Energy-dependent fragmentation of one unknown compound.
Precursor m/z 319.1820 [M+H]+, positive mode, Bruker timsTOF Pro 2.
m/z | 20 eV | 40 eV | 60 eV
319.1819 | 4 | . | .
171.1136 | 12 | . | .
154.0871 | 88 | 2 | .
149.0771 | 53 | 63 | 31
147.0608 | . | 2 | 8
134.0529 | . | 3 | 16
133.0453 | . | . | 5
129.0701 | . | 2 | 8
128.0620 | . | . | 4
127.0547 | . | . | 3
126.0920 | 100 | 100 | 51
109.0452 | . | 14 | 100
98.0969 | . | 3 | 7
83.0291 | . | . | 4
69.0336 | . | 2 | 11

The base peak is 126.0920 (C7H12NO+) when the collision energy is low and 109.0452 (C7H6F+) when it is high.
Fragments: 171.1136 C8H15N2O2+, 154.0871 C8H12NO2+, 149.0771 C10H10F+, 134.0529 C9H7F+, 126.0920 C7H12NO+, 109.0452 C7H6F+, 69.0336 C4H5O+
Formula: C18H23FN2O2
Smiles: CCC(C(=O)NC1CCCc2ccc(F)cc21)N1CCCC1=O
